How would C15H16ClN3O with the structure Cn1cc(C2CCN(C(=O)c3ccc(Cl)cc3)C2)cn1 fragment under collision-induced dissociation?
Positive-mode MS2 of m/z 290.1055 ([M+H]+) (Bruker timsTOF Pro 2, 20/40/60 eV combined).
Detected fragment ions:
75.0235; 5 <C6H3+> | 95.0615; 3 <C5H7N2+> | 111.0000; 41 <C6H4Cl+> | 135.0921; 6 <C8H11N2+> | 138.9954; 100 <C7H4ClO+> | 290.1062; 34 <C15H17ClN3O+>
